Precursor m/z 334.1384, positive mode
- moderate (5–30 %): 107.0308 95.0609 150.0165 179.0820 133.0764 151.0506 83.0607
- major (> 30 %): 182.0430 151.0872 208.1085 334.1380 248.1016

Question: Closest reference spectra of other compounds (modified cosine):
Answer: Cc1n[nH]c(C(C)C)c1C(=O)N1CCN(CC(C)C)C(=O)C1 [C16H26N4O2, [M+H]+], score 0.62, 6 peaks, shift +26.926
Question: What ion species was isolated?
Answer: [M+H]+
Question: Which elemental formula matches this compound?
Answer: C14H18F3N3O3
Question: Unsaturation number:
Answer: 6
Question: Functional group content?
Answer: amide, methoxy, pyrazole, trifluoromethyl
Question: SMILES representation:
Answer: C1N(C(=O)C2CCOC2c2ccnn2C)CC1(OC)C(F)(F)F
Question: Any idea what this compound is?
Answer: 5-[(2R,3R)-3-[3-methoxy-3-(trifluoromethyl)azetidine-1-carbonyl]oxolan-2-yl]-1-methyl-1H-pyrazole
Question: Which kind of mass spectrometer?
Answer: Bruker timsTOF Pro 2
Question: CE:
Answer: 40 eV
Question: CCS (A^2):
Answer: 171.7
